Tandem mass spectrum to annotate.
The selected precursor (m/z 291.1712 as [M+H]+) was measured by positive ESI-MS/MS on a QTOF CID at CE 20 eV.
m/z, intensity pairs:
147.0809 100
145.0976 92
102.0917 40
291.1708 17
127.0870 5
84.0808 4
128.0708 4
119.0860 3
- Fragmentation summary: 147.0809 C10H11O+; 145.0976 C6H13N2O2+; 102.0917 C5H12NO+
- What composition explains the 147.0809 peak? C10H11O+
- Give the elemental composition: C16H22N2O3
- From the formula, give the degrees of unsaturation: 7
- Which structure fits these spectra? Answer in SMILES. Cc1cccc2c1OCCC2NC(=O)N1CCCC1CO
- Name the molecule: (2S)-2-(hydroxymethyl)-N-[(4S)-8-methyl-3,4-dihydro-2H-1-benzopyran-4-yl]pyrrolidine-1-carboxamide
